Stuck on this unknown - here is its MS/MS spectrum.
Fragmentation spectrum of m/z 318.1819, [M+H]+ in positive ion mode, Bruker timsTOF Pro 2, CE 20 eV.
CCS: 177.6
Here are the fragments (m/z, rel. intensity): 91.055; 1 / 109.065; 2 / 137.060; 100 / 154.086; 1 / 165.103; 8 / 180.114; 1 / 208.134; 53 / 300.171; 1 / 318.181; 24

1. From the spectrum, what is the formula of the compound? C17H23N3O3
2. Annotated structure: c1(C(NC(=O)c2occc2C(C)C)C(C)C)nc(C2CC2)no1
3. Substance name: N-[1-(3-cyclopropyl-1,2,4-oxadiazol-5-yl)-2-methylpropyl]-3-(propan-2-yl)furan-2-carboxamide
